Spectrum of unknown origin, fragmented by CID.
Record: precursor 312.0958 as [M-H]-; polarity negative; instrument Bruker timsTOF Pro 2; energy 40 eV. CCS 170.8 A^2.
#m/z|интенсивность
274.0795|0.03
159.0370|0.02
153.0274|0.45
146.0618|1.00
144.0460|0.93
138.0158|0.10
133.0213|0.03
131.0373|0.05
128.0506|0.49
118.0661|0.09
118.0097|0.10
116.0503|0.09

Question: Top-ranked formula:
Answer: C17H13F2N3O
Question: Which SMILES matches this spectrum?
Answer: C(Nc1c(F)cc(C#N)cc1F)C1CC(=O)Nc2ccccc21
